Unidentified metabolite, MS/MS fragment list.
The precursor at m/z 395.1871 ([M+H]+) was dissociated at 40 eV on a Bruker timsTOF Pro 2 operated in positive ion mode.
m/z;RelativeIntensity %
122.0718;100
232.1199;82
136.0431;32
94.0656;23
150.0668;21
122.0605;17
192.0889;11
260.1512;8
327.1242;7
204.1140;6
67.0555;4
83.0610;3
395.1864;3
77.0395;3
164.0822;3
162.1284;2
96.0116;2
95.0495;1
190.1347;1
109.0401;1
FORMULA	C17H26N6O3S
SMILES	CC(C)(NS(C)(=O)=O)c1noc(C2CCc3nnn(C4CCCC4)c3C2)n1
